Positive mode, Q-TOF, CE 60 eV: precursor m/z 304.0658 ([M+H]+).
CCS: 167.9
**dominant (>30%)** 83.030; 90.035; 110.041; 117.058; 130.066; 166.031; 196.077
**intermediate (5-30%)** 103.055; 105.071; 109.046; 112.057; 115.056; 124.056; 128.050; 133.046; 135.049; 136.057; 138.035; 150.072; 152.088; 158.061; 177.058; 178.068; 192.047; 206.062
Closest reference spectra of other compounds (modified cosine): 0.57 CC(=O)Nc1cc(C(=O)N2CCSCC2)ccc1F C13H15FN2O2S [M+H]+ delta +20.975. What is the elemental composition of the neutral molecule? C12H14FNO5S. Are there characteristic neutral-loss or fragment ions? 109.046 = fluorobenzyl. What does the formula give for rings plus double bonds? 6. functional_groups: carboxylic acid, amide, sulfone, benzene ring, aryl fluoride. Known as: 4-fluoro-3-(2-methanesulfonyl-2-methylpropanamido)benzoic acid. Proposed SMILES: CC(C)(C(=O)Nc1cc(C(=O)O)ccc1F)S(C)(=O)=O.
